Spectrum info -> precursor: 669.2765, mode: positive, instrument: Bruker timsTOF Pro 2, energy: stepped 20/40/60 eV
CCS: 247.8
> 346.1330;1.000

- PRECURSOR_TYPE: [2M+Na]+
- What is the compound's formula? C19H18FN3O
